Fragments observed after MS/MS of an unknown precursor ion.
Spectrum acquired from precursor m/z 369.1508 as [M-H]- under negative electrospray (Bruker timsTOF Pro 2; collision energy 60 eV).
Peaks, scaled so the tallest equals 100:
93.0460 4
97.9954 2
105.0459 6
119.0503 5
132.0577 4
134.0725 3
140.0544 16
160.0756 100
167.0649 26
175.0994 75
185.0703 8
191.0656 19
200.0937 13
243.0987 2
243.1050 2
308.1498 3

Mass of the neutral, [M-H]- basis: 369.1508 + 1.0073 = 370.1581 Da
Candidate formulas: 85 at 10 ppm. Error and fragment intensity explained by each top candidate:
C18H22N6OS +1.3 ppm, 100%
C15H23FN6O2S -1.7 ppm, 100%
C15H20F2N6O3 +4.3 ppm, 93%
Fragment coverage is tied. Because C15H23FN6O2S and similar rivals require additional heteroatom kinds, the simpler C18H22N6OS is chosen (+1.3 ppm; RDBE 11).
Taking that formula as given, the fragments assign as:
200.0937 C10H10N5-, loss of C8H11NOS
175.0994 C9H11N4-, loss of C9H10N2OS
167.0649 C8H11N2S-, loss of C10H10N4O
140.0544 C7H10NS-, loss of C11H11N5O
93.0460 C5H5N2-, loss of C13H16N4OS
Fragmentation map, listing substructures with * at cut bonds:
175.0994 *c1cc(-c2c(C)nn(C)c2C)n[nH]1
167.0649 *Nc1nc2c(s1)CCCCC2
Best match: Cc1nn(C)c(C)c1-c1cc(C(=O)Nc2nc3c(s2)CCCCC3)[nH]n1 [C18H22N6OS]
